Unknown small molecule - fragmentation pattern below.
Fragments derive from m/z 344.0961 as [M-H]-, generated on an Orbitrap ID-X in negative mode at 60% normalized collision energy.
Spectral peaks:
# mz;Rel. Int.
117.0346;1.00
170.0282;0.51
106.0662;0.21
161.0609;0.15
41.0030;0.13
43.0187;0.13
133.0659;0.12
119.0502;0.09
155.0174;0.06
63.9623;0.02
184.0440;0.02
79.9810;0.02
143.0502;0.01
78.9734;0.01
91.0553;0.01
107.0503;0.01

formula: C18H19NO4S
smiles: Cc1cccc(S(=O)(=O)NCCC(O)c2cc3ccccc3o2)c1
